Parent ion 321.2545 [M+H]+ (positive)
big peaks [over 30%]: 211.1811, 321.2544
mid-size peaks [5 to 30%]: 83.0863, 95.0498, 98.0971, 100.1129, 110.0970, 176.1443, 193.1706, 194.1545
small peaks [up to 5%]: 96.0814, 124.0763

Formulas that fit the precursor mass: C19H32N2O2 (+2.6 ppm), C18H37ClO2 (-3.1 ppm), C24H32 (-9.9 ppm); 10 CHNOPSFCl formulas within 10 ppm
Q: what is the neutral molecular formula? C19H32N2O2
Fragment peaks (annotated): 211.1811 C12H23N2O+, 194.1545 C12H20NO+, 193.1706 C12H21N2+, 95.0498 C6H7O+, 83.0863 C6H11+
How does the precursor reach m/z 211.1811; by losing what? C7H10O
Translate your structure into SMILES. C=C(C)CC(C)C(=O)N1CCCCCCNC(=O)C2CCCC21
Which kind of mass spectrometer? Bruker timsTOF Pro 2
Collision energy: stepped 20/40/60 eV
CCS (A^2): 174.4
